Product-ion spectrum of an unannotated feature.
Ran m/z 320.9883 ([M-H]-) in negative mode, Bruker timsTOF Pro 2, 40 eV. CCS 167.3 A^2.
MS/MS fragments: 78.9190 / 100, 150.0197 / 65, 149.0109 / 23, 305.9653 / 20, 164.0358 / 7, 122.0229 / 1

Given [M-H]-, one obtains M = 320.9883 + 1.0073 = 321.9956 Da.
Elemental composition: C13H11BrN2O3, +0.8 ppm, RDBE 9.
Product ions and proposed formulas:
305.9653 C12H7BrN2O3-, loss of a methyl radical (CH3)
164.0358 C8H6NO3-, loss of C5H4BrN
150.0197 C7H4NO3-, loss of C6H6BrN
149.0109 C7H3NO3-, loss of C6H7BrN
78.9190 Br-, loss of C13H10N2O3; bromide
Putative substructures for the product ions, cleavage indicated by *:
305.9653 *Oc1cccc(NC(=O)c2ccc(Br)cn2)c1O
164.0358 *C(=O)Nc1cccc(OC)c1O
150.0197 *Oc1cccc(NC(*)=O)c1O
149.0109 *Oc1cccc(NC(*)=O)c1O
Compound: COc1cccc(NC(=O)c2ccc(Br)cn2)c1O; Formula: C13H11BrN2O3
